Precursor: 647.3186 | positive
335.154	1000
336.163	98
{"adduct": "[2M+Na]+", "formula": "C16H22F2N2O2", "precursor_ion": "C32H44F4N4NaO4+", "fragments": "335.154 C16H22F2N2NaO2+", "instrument": "Bruker timsTOF Pro 2", "collision_energy": "40 eV", "ccs": "242.3"}
